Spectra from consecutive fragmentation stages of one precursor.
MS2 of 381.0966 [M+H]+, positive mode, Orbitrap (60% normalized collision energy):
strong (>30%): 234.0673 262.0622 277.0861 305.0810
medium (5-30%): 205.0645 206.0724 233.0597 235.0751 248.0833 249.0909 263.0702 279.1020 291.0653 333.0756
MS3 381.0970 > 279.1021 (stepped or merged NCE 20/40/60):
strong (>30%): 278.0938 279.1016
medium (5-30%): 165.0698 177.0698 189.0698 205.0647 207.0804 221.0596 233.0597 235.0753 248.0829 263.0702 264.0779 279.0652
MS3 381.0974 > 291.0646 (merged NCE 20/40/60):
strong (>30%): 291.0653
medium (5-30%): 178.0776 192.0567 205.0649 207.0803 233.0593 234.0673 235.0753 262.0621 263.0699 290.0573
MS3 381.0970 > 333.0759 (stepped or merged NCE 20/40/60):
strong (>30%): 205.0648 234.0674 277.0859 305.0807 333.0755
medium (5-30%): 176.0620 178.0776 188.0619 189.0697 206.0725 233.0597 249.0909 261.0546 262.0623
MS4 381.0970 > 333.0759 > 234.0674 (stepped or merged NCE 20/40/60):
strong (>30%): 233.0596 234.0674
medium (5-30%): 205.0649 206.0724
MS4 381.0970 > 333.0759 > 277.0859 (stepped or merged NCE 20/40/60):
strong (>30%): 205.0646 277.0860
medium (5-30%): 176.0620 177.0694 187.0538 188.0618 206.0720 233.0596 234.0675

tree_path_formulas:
C21H17O7+ -(C3H2O4)-> C18H15O3+
C21H17O7+ -(C3H6O3)-> C18H11O4+
C21H17O7+ -(CH4O2)-> C20H13O5+ -(C2O2)-> C18H13O3+
FORMULA	C21H16O7
SMILES	COc1cc2c(O)c3c(c(-c4ccc5c(c4)OCO5)c2cc1OC)C(=O)OC3
NAME	Diphyllin
